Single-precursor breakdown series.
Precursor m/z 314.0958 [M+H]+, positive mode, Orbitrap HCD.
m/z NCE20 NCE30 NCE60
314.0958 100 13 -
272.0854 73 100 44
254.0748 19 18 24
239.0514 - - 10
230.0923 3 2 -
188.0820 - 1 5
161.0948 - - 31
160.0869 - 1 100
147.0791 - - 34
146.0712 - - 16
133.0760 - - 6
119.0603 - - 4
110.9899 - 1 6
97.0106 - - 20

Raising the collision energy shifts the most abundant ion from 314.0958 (C16H16N3O2S+) to 160.0869 (C9H10N3+).
Q: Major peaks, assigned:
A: 272.0854 C14H14N3OS+; 254.0748 C14H12N3S+; 161.0948 C9H11N3+; 160.0869 C9H10N3+; 147.0791 C8H9N3+; 146.0712 C8H8N3+; 97.0106 C5H5S+
Q: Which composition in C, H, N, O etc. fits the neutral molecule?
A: C16H15N3O2S
Q: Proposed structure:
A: CC(=O)N=c1n(C)c2ccccc2n1CC(=O)c1cccs1
